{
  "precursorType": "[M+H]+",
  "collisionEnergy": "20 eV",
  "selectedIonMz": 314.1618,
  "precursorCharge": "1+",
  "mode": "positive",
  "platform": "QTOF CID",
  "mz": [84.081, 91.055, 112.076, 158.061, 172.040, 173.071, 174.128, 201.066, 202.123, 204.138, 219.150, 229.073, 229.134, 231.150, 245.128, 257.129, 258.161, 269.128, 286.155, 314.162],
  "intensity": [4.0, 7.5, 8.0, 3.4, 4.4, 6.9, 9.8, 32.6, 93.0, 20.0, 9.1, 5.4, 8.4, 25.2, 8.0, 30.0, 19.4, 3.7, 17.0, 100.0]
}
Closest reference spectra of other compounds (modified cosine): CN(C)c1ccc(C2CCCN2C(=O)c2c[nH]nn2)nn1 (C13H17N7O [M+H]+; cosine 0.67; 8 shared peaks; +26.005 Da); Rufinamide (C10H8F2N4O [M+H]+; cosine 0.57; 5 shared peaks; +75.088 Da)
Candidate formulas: C16H19N5O2 (+2.1 ppm), C14H24N3O3P (-3.2 ppm), C14H18F3N5 (+9.9 ppm); 28 CHNOPSFCl formulas within 10 ppm
Give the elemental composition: C16H19N5O2
For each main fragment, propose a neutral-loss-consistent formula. 204.138 C13H18NO+; 202.123 C13H16NO+; 201.066 C11H9N2O2+
Structure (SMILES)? O=C(NCc1ccc(C(=O)N2CCCCC2)cc1)c1c[nH]nn1
